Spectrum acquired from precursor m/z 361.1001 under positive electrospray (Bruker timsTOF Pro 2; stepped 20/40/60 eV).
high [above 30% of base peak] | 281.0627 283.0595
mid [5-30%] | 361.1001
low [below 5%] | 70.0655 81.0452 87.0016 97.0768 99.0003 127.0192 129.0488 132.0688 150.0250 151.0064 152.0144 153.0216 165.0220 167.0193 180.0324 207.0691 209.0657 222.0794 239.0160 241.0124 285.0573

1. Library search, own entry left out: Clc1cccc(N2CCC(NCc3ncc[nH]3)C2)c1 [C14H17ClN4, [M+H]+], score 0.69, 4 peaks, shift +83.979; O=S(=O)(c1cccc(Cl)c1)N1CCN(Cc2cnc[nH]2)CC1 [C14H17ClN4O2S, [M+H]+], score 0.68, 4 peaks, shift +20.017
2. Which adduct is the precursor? [M+H]+
3. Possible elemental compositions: C16H17ClN6S (+1.2 ppm), C7H17ClF4N6O4 (-2.1 ppm), C29H12 (-3.0 ppm), C11H11F3N8O3 (+6.1 ppm); 124 CHNOPSFCl formulas within 10 ppm
4. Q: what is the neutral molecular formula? C16H17ClN6S
5. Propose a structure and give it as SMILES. Clc1cccc(-n2c(SCc3cn[nH]c3)nnc2N2CCCC2)c1
